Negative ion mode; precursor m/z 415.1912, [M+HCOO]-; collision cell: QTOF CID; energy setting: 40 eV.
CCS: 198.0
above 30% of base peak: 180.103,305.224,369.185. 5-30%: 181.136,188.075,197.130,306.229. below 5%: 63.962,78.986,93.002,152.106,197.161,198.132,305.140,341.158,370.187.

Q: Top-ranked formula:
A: C18H30N2O4S
Q: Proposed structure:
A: O=C(CCC1CCCC1)NCC(=O)N1CCCC2(CCS(=O)(=O)C2)C1
